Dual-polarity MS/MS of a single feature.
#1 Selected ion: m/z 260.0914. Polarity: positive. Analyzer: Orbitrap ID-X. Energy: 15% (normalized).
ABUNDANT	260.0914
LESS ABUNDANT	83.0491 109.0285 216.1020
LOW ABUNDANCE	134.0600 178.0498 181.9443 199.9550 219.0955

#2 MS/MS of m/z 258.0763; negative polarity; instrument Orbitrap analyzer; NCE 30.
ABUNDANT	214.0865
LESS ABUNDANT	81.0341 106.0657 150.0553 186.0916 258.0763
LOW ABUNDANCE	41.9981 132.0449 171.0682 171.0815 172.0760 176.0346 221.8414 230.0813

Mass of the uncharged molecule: 259.0841 from 260.0914 as [M+H]+; 259.0836 from 258.0763 as [M-H]-.
Which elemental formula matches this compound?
C14H13NO4
What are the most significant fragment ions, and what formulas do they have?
from the [M+H]+ precursor, 216.1020 C13H14NO2+; 134.0600 C8H8NO+; 109.0285 C6H5O2+; 83.0491 C5H7O+
Can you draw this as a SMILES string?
c1c(NC(=O)c2ccoc2C)ccc(C(=O)O)c1C
